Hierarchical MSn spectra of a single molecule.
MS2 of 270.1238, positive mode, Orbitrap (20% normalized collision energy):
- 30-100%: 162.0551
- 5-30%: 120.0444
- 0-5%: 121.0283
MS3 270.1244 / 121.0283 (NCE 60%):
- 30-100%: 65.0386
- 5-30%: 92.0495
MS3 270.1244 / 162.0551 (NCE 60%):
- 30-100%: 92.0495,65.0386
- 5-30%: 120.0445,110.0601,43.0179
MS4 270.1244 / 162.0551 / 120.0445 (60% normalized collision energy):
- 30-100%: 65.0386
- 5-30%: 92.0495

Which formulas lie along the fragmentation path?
C15H16N3O2+, minus C6H8N2 gives C9H8NO2+, minus C2H2O gives C7H6NO+
1. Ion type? [M+H]+
2. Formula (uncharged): C15H15N3O2
3. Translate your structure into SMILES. CC(=O)Nc1ccc(C(=O)Nc2ccccc2N)cc1
4. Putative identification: Tacedinaline
